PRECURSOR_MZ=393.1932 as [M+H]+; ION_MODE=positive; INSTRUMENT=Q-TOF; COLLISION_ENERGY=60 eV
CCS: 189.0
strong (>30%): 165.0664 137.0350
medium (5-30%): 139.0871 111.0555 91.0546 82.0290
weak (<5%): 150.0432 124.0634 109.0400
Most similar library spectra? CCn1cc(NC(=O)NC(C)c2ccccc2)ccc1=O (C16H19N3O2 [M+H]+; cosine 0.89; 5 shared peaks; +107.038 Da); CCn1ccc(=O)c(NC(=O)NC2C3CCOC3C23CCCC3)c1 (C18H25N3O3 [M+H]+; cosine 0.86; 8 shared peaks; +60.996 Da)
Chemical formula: C22H24N4O3
Substructure-indicative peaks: 91.0546 = benzyl/tropylium
Rings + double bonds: 13
Inferred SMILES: c1(=O)ccn(CC)cc1NC(=O)C1CCOC1c1cnn(Cc2ccccc2)c1
Name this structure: (2S,3S)-2-(1-benzyl-1H-pyrazol-4-yl)-N-(1-ethyl-4-oxo-1,4-dihydropyridin-3-yl)oxolane-3-carboxamide
